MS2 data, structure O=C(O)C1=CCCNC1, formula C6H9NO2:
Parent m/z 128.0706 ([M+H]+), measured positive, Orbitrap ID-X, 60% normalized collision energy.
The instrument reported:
45.0333 18
53.0384 100
56.0492 21
